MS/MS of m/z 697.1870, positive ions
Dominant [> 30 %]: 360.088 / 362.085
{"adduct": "[2M+Na]+", "formula": "C19H16ClN3O", "instrument": "Bruker timsTOF Pro 2", "collision_energy": "stepped 20/40/60 eV", "ccs": "252.6"}
